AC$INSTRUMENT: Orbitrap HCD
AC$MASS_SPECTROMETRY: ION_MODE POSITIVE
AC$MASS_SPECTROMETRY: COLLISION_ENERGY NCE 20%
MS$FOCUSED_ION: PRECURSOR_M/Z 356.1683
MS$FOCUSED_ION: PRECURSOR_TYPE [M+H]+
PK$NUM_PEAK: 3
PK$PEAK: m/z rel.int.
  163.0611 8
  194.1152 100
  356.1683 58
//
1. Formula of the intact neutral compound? C16H20F3N5O
2. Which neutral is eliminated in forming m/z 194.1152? C7H6N4O
3. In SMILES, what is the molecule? CC(NC(=O)c1cc2ncccn2n1)C1CCN(CC(F)(F)F)CC1
